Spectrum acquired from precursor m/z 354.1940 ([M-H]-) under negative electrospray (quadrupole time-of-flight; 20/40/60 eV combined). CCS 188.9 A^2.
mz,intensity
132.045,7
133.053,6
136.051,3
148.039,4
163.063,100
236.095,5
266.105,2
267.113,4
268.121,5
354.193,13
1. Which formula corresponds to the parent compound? C19H25N5O2
2. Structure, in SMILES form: CCC(C)(O)CN(Cc1ccccc1)c1cc(COC)nc2ncnn12
3. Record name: 1-{benzyl[5-(methoxymethyl)-[1,2,4]triazolo[1,5-a]pyrimidin-7-yl]amino}-2-methylbutan-2-ol
